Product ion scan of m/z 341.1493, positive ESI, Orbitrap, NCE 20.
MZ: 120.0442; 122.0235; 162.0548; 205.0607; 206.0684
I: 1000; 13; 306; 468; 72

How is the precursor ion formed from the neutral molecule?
[M+H]+
Mass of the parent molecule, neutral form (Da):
340.1423
Candidate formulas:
C17H22F2N2OS (-0.2 ppm), C19H20N2O4 (-0.8 ppm), C13H29N2O2PS2 (+3.6 ppm), C16H21FN2O5 (-4.2 ppm); 30 CHNOPSFCl formulas within 5 ppm
Identify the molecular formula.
C19H20N2O4
What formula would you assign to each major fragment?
206.0684 C10H10N2O3+, 205.0607 C10H9N2O3+
Identify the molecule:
N-(5-methyl-3-isoxazolyl)-5-[(4-propylphenoxy)methyl]-2-furamide
Assigned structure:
CCCc1ccc(OCc2ccc(C(=O)Nc3cc(C)on3)o2)cc1
